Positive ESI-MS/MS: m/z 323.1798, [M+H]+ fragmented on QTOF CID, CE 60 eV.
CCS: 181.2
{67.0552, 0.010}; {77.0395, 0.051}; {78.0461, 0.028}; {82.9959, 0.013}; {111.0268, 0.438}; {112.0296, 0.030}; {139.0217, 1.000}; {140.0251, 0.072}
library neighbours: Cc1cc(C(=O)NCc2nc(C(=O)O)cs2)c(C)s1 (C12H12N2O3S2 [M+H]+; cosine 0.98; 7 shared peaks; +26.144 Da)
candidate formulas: C25H22 (+1.2 ppm), C17H26N2O2S (+3.2 ppm), C14H25ClF2N4 (-3.3 ppm); 28 CHNOPSFCl formulas within 10 ppm
formula: C17H26N2O2S
fragments: 139.0217 C7H7OS+, 111.0268 C6H7S+, 77.0395 C6H5+
smiles: Cc1scc(C(=O)N2CCC(C3CC(N)CCO3)CC2)c1C
name: 2-[1-(4,5-dimethylthiophene-3-carbonyl)piperidin-4-yl]oxan-4-amine
